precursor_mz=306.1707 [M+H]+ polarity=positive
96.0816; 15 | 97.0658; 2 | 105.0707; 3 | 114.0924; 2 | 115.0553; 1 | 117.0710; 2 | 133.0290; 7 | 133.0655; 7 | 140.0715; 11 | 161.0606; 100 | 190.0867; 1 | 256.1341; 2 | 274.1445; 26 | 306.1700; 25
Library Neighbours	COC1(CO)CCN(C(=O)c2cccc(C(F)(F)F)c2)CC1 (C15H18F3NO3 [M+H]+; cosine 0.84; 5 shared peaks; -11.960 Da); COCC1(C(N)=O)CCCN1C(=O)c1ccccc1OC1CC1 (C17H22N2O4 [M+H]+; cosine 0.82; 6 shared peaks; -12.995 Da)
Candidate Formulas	C17H23NO4 (+2.3 ppm), C12H24ClN5O2 (+5.1 ppm), C15H20FN5O (-5.8 ppm), C12H23F4NO3 (+6.6 ppm); 18 CHNOPSFCl formulas within 10 ppm
Formula	C17H23NO4
Groups	amide, alcohol, methoxy, benzene ring, piperidine
Smiles	C=CCOc1ccccc1C(=O)N1CCC(CO)(OC)CC1
Instrument	Bruker timsTOF Pro 2
Collision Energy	20 eV
Ccs	170.9
